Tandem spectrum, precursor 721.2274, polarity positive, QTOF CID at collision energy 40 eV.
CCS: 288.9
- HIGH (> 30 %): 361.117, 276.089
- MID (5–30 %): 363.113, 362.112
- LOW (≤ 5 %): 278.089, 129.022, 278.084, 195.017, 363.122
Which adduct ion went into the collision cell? [2M+H]+. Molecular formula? C16H17ClN6O2. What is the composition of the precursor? C32H35Cl2N12O4+. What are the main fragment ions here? 361.117 C16H18ClN6O2+; 276.089 C14H15ClN3O+. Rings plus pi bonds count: 11. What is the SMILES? Clc1ccc2nc(CN3CCCCC3c3nc(=O)[nH][nH]3)cc(=O)n2c1.
